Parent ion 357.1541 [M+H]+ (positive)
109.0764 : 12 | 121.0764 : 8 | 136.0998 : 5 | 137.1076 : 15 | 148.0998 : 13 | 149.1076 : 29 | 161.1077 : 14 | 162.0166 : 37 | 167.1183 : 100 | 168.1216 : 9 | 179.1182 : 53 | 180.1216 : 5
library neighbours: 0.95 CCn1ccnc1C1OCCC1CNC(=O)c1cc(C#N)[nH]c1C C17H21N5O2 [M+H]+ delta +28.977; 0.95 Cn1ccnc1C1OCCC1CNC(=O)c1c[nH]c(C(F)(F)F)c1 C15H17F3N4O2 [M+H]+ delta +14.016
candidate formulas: C12H29N4O2PS2 (-0.4 ppm), C16H19F3N4O2 (+2.3 ppm), C10H22ClFN8O3 (-5.4 ppm), C15H23F3O6 (+6.0 ppm), C19H16N8 (-8.3 ppm); 73 CHNOPSFCl formulas within 10 ppm
formula: C16H19F3N4O2
fragments: 179.1182 C10H15N2O+; 167.1183 C9H15N2O+; 162.0166 C6H3F3NO+; 161.1077 C10H13N2+; 149.1076 C9H13N2+; 148.0998 C9H12N2+; 137.1076 C8H13N2+; 109.0764 C6H9N2+
smiles: CCn1ccnc1C1OCCC1CNC(=O)c1c[nH]c(C(F)(F)F)c1
instrument: Bruker timsTOF Pro 2
collision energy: 40 eV
ccs: 183.3
